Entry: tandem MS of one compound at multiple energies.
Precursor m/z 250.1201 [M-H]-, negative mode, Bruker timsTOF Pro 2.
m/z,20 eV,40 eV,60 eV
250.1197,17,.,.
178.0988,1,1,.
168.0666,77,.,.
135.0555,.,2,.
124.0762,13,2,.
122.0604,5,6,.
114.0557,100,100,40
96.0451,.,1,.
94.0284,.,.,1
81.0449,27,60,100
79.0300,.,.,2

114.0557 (C5H8NO2-) rules the low-energy spectrum, and 81.0449 (C4H5N2-) rules the high-energy one.
fragments: 168.0666 C8H10NO3-; 124.0762 C7H10NO-; 114.0557 C5H8NO2-; 81.0449 C4H5N2-
formula: C12H17N3O3
smiles: Cc1cnn(CCC(=O)N2CCCC2C(=O)O)c1
name: 1-[3-(4-methyl-1H-pyrazol-1-yl)propanoyl]pyrrolidine-2-carboxylic acid
